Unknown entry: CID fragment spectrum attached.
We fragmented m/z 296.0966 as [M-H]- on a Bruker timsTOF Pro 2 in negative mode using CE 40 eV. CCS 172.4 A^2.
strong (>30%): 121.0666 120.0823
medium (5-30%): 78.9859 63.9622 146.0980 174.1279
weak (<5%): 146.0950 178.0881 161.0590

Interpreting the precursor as [M-H]- gives M = 296.0966 + 1.0073, i.e. 297.1039 Da.
Formula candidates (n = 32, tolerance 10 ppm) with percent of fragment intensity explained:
C14H19NO4S +1.3 ppm, 100%
C11H20FNO5S -2.5 ppm, 97%
C8H20N5O3PS +4.8 ppm, 100%
C12H18F3NO2S +9.6 ppm, 99%
Equal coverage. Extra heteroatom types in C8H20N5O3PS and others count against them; C14H19NO4S stands (+1.3 ppm, RDBE 6).
Assign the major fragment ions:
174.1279 C12H16N-, loss of C2H2O4S
146.0980 C10H12N-, loss of C4H6O4S
121.0666 C8H9O-, loss of C6H9NO3S
120.0823 C8H10N-, loss of C6H8O4S
78.9859 CH3O2S-, loss of C13H15NO2
63.9622 O2S-, loss of C14H18NO2
These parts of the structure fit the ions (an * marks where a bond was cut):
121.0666 *Oc1ccc(C)cc1C
Best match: Cc1ccc(OCC(=O)NC2CCS(=O)(=O)C2)c(C)c1 [C14H19NO4S]
